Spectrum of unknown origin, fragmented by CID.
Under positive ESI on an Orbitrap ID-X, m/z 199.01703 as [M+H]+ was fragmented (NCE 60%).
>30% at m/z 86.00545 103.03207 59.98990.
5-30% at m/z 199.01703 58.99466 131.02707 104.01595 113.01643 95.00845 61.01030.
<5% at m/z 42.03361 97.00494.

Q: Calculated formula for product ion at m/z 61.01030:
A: C2H5S+
Q: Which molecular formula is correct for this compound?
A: C7H6N2O3S
Q: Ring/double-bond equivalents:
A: 6
Q: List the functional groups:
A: carboxylic acid, thioether, pyrimidine
Q: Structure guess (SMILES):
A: O=C(O)c1cnc2n(c1=O)CCS2
